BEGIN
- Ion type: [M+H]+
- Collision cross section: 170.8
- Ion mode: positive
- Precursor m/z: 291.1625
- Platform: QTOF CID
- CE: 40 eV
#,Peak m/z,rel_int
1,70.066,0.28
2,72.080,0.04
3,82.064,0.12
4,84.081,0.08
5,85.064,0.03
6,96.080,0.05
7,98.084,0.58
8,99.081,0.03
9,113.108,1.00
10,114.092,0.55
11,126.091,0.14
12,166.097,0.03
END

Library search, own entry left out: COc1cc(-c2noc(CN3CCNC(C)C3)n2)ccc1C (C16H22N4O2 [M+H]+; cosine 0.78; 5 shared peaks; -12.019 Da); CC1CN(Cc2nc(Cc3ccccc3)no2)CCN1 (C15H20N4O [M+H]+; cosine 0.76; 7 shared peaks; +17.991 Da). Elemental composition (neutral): C15H19FN4O. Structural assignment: Cc1cc(-c2noc(CN3CCNC(C)C3)n2)ccc1F.
